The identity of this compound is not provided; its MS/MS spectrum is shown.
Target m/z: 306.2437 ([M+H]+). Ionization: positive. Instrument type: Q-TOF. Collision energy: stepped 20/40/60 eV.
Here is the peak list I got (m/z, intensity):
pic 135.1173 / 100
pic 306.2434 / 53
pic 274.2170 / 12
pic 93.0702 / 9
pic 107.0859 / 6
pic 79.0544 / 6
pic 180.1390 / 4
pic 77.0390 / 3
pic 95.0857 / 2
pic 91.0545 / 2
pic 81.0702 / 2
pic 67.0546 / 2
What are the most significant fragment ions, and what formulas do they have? 274.2170 C18H28NO+, 180.1390 C11H18NO+, 135.1173 C10H15+, 107.0859 C8H11+, 93.0702 C7H9+, 79.0544 C6H7+. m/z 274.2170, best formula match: C18H28NO+. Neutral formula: C19H31NO2. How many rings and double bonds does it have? 5. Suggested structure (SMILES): COCCC1(CNC(=O)C23CC4CC(CC(C4)C2)C3)CCC1.
